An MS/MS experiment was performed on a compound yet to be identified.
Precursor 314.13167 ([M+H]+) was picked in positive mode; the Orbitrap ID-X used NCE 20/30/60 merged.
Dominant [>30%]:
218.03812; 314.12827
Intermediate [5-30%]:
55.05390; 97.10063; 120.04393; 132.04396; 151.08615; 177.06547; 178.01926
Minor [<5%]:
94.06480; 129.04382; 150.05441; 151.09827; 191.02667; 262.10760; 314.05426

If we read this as [M+H]+, the neutral should be 314.13167 - 1.0073 = 313.1244 Da.
At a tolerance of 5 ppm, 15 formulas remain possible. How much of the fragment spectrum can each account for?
C16H21ClFNO2 -0.3 ppm, 87%
C17H19N3OS -1.6 ppm, 93%
C9H21ClFN7S -2.5 ppm, 92%
Taking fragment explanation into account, C17H19N3OS ranks highest (-1.6 ppm; RDBE 10).
Going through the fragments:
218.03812 C10H8N3OS+, loss of C7H12
191.02667 C9H7N2OS+, loss of C8H13N
178.01926 C8H6N2OS+, loss of C9H14N
129.04382 C8H5N2+, loss of C9H15NOS
97.10063 C7H13+, loss of C10H7N3OS
55.05390 C4H7+, loss of C13H13N3OS
Which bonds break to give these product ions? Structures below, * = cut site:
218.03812 *n1c(SCC#N)nc2ccccc2c1=O
178.01926 *Sc1nc2ccccc2c(=O)n1*
97.10063 *CC1CCCCC1
The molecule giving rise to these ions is N#CCSc1nc2ccccc2c(=O)n1CC1CCCCC1 (C17H19N3OS).
